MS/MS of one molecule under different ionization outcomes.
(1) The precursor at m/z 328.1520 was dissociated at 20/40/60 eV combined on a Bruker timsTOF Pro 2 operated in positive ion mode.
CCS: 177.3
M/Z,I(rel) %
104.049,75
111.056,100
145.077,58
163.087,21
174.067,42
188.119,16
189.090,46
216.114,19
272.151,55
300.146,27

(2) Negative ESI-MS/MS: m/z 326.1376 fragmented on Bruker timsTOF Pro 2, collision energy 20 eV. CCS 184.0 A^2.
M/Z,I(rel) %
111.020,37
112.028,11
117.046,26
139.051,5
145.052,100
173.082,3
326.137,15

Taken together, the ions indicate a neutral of 327.1447 from 328.1520 as [M+H]+, 327.1449 from 326.1376 as [M-H]-.
formula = C15H17N7O2
fragments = from the [M-H]- precursor, 145.052 C7H5N4-; 139.051 C6H7N2O2-
smiles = n1c(-c2ccccc2)nnn1C(C)C(=O)NC(C)c1nc(C)no1
